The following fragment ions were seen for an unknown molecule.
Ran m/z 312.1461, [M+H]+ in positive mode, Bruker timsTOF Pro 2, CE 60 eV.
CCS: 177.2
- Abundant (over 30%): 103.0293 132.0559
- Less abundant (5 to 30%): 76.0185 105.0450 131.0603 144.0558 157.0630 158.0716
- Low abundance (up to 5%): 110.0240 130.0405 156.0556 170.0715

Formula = C16H17N5O2
Smiles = Cc1cc(C(=O)NC2CCN(c3ccc(C#N)cn3)CC2)no1
